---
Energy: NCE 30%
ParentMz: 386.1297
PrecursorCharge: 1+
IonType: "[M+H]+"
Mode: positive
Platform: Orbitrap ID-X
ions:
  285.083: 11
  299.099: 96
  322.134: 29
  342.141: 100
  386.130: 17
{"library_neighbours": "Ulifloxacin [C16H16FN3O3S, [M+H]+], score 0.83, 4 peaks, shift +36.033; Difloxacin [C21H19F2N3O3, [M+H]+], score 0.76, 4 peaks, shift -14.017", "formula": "C20H17F2N3O3", "smiles": "O=C(O)c1cn(-c2ccc(F)cc2)c2cc(N3CCNCC3)c(F)cc2c1=O", "name": "Sarafloxacin"}
